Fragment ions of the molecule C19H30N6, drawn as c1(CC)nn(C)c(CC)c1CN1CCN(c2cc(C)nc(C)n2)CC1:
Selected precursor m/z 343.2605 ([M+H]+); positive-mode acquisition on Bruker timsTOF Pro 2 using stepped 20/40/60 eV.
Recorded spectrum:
Small peaks (<5%): 135.092 [C8H11N2+] 136.100 [C8H12N2+] | Mid-size peaks (5-30%): 108.069 [C6H8N2+] 123.092 [C7H11N2+] 136.088 [C7H10N3+] 137.095 [C7H11N3+] 150.103 [C8H12N3+] 164.119 [C9H14N3+] 191.130 [C10H15N4+] | Big peaks (>30%): 151.124 [C9H15N2+] 343.261 [C19H31N6+]
Ion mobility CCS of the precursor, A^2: 197.3
